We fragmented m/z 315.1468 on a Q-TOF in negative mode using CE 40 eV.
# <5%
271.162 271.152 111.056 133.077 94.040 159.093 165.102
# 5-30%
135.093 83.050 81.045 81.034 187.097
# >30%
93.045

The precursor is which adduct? [M-H]-. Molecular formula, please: C16H20N4O3. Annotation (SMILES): Cn1nccc1C1OCCCC1CNc1ncccc1C(=O)O.
